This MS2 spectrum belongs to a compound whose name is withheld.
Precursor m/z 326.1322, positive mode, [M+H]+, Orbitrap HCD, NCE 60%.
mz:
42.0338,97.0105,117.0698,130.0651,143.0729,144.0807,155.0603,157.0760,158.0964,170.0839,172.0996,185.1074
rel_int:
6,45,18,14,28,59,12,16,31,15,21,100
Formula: C18H19N3OS
Smiles: Cn1cc(-c2ccc(CCNC(=O)Cc3ccsc3)cc2)cn1
